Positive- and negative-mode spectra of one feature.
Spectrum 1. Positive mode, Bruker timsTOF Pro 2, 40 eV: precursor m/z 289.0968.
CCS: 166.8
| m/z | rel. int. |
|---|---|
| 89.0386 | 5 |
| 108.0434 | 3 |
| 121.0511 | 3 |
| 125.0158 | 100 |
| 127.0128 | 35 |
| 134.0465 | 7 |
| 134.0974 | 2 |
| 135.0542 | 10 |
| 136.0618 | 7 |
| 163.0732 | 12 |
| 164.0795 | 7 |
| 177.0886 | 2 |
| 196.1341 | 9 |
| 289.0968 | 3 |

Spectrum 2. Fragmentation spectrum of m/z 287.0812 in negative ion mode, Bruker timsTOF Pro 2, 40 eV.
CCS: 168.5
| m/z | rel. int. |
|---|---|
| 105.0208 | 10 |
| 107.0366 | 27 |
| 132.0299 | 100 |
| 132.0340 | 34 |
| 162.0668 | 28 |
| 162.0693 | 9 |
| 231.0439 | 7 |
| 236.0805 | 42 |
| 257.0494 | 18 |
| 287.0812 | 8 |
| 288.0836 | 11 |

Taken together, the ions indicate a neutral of 288.0895 from 289.0968 as [M+H]+, 288.0885 from 287.0812 as [M-H]-.
Formula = C13H13ClN6
Fragments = from the [M+H]+ precursor, 163.0732 C6H7N6+, 136.0618 C5H6N5+, 135.0542 C5H5N5+, 134.0465 C5H4N5+, 125.0158 C7H6Cl+
Smiles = CN(Cc1ccc(Cl)cc1)c1nc(N)nc2nc[nH]c12
